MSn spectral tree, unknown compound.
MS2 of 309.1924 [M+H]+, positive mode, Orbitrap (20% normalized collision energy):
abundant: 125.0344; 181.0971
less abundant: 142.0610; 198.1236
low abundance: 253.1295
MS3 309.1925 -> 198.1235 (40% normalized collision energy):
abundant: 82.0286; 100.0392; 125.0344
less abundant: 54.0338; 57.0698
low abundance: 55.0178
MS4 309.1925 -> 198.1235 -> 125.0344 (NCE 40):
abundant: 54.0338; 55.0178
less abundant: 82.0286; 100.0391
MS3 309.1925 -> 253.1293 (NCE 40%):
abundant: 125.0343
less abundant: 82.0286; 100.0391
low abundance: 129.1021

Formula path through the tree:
C15H25N4O3+ -(C6H9NO)-> C9H16N3O2+ -(C4H11N)-> C5H5N2O2+
C15H25N4O3+ -(C4H8)-> C11H17N4O3+
Formula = C15H24N4O3
Smiles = C(C)(C)(C)n1cc(CNC(=O)NCC2CCC2)c(=O)[nH]c1=O
